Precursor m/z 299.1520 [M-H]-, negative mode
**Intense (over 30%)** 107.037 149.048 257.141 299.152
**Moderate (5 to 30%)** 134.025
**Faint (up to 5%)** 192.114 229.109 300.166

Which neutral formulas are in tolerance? C13H21FN4O3 (-1.6 ppm), C16H20N4O2 (+2.2 ppm), C13H24ClF3N2 (+4.2 ppm), C13H24N4O2S (-9.1 ppm); 25 CHNOPSFCl formulas within 10 ppm
Which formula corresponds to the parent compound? C16H20N4O2
Note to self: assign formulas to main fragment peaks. 257.141 C14H17N4O-; 134.025 C7H4NO2-
Structure, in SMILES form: CC(=O)Nc1ccccc1OCc1nnc(C2CCC2)n1C
MS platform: Bruker timsTOF Pro 2
CE: 20 eV
Collision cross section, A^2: 176.3
